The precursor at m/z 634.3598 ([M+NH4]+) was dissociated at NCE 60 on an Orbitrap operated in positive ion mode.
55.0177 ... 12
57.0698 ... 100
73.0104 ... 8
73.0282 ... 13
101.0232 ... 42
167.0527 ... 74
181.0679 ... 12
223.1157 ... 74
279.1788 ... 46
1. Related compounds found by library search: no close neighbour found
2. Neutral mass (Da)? 616.3256
3. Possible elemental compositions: C35H52O5S2 (+0.6 ppm), C36H42F6N2 (+1.2 ppm), C23H41F5N10O4 (+4.4 ppm); 211 CHNOPSFCl formulas within 5 ppm
4. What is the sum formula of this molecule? C35H52O5S2
5. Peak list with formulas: 279.1788 C17H27OS+; 223.1157 C13H19OS+; 101.0232 C4H5O3+; 73.0282 C3H5O2+; 57.0698 C4H9+
6. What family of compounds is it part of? Phenol esters
7. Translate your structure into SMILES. CC(C)(Sc1cc(C(C)(C)C)c(O)c(C(C)(C)C)c1)Sc1cc(C(C)(C)C)c(OC(=O)CCC(=O)O)c(C(C)(C)C)c1
8. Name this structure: Succinobucol
